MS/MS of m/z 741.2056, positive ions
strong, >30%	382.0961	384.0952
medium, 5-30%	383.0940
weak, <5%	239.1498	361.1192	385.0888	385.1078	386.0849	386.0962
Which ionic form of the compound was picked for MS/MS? [2M+Na]+
Deduce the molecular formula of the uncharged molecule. C15H22ClN3O3S
Formula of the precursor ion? C30H44Cl2N6NaO6S2+
MS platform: Bruker timsTOF Pro 2
Energy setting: stepped 20/40/60 eV
Collision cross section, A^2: 255.8
